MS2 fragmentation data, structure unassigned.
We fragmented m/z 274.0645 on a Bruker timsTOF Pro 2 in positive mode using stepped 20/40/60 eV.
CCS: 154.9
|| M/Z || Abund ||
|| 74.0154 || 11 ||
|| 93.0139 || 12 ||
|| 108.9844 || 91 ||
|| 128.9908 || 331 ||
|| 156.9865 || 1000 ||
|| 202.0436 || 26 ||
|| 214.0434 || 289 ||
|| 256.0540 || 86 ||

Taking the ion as [M+H]+, the neutral mass is 274.0645 - 1.0073 = 273.0572 Da.
Mass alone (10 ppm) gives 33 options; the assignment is C12H13ClFNO3, error +1.6 ppm, RDBE 6.
Annotated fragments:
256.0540 C12H12ClFNO2+, loss of water (H2O)
214.0434 C10H10ClFNO+, loss of acetic acid (C2H4O2)
156.9865 C7H3ClFO+, loss of C5H11NO2
128.9908 C6H3ClF+, loss of C6H11NO3
108.9844 C6H2Cl+, loss of C6H12FNO3
Solution: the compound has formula C12H13ClFNO3 and SMILES CCN(CCC(=O)O)C(=O)c1cc(Cl)ccc1F.
